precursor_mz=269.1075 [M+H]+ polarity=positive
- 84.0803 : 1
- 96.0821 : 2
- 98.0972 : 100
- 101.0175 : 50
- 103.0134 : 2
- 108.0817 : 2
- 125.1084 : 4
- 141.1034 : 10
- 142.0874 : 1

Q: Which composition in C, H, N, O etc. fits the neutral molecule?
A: C11H16N4O2S
Q: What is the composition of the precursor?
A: C11H17N4O2S+
Q: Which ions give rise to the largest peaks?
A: 141.1034 C7H13N2O+; 125.1084 C7H13N2+; 101.0175 C3H5N2S+; 98.0972 C6H12N+
Q: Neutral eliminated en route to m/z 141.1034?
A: C4H4N2OS
Q: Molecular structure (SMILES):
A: Cc1nnsc1C(=O)N1CCC(C)CC1C(N)=O
Q: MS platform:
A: Bruker timsTOF Pro 2
Q: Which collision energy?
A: 40 eV
Q: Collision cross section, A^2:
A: 158.6
